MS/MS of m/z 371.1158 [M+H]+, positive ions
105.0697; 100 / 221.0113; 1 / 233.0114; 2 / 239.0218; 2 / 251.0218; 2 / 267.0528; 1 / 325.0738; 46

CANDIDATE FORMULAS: C20H19ClN2O3 (+0.3 ppm), C14H22F3N2O2PS (-1.7 ppm), C8H19ClF4N8S (+1.9 ppm); 62 CHNOPSFCl formulas within 5 ppm
FORMULA: C20H19ClN2O3
CLASS: Quinolones and derivatives
GROUPS: ester; benzene ring; pyridine; aryl chloride
SMILES: CCOC(=O)c1c(NCc2ccc(C)cc2)c2ccc(Cl)cc2[nH]c1=O
NAME: ETHYL 7-CHLORO-4-{[(4-METHYLPHENYL)METHYL]AMINO}-2-OXO-1,2-DIHYDROQUINOLINE-3-CARBOXYLATE
INSTRUMENT: Orbitrap ID-X
COLLISION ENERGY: 30% (normalized)
